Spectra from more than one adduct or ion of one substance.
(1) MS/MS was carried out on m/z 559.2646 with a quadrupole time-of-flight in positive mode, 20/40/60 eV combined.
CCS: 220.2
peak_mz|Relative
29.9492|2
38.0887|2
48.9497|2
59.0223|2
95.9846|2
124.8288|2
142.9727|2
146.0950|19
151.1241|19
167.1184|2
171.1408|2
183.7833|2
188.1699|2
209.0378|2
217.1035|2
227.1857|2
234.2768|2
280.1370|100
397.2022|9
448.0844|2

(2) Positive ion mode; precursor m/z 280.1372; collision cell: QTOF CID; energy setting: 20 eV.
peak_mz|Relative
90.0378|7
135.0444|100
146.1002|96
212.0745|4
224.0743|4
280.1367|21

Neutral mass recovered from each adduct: 279.1287 from 559.2646 as [2M+H]+, 279.1299 from 280.1372 as [M+H]+.
Formula	C15H21NO2S
Fragments	from the [2M+H]+ precursor, 280.1370 C15H22NO2S+, 146.0950 C10H12N+
Name	2-(7,7-dimethyl-1,4-thiazepane-4-carbonyl)-4-methylphenol
Smiles	Cc1ccc(O)c(C(=O)N2CCSC(C)(C)CC2)c1
